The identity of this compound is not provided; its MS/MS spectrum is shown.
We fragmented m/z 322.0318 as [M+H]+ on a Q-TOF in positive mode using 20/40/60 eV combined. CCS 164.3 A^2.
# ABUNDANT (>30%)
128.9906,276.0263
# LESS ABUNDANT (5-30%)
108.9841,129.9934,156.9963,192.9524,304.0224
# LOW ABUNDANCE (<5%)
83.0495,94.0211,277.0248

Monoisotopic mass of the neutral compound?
321.0238
Assigned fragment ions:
304.0224 C12H12ClFNO3S+, 276.0263 C11H12ClFNO2S+, 192.9524 C6H3ClFO2S+, 128.9906 C6H3ClF+, 108.9841 C6H2Cl+
Composition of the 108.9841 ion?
C6H2Cl+
Anyone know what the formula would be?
C12H13ClFNO4S
Write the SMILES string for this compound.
CC1CN(S(=O)(=O)c2cc(F)cc(Cl)c2)CC1C(=O)O
